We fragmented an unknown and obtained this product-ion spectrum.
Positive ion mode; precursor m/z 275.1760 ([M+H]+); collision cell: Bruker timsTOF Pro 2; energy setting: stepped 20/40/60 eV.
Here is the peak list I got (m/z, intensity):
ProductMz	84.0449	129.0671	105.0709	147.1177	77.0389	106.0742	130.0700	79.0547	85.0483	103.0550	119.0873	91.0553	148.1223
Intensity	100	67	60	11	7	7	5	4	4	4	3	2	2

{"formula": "C16H22N2O2", "smiles": "Cc1ccccc1CC(C)(C)NC(=O)C1CCC(=O)N1", "name": "N-[2-methyl-1-(2-methylphenyl)propan-2-yl]-5-oxopyrrolidine-2-carboxamide"}
